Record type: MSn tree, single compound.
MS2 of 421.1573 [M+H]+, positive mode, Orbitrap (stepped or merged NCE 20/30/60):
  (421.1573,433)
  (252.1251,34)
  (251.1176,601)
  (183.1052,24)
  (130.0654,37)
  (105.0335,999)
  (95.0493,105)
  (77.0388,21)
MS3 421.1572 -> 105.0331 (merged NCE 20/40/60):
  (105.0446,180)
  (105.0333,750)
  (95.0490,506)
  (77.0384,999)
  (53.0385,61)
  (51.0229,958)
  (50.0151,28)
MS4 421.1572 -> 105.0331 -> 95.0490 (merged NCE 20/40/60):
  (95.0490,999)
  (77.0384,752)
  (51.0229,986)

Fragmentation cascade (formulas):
C24H25N2O3S+ -(C17H20N2O2S)-> C7H5O+
Determine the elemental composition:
C24H24N2O3S
Structure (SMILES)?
c1cc2c(cc1NS(=O)(=O)c1cc(C)ccc1C)CCCN2C(=O)c1ccccc1
